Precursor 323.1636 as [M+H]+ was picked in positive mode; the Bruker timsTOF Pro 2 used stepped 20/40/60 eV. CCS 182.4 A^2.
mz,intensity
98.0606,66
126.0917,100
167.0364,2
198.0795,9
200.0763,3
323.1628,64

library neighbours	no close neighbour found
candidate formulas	C9H22F4N6S (+0.1 ppm), C16H23ClN4O (+0.9 ppm), C9H19F5N6O (+7.1 ppm); 40 CHNOPSFCl formulas within 10 ppm
formula	C16H23ClN4O
precursor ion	C16H24ClN4O+
fragments	198.0795 C9H13ClN3+, 126.0917 C7H12NO+, 98.0606 C5H8NO+
groups	amide; tertiary amine; pyridine; piperazine; aryl chloride
smiles	O=C(NCCN1CCN(c2ccncc2Cl)CC1)C1CCC1
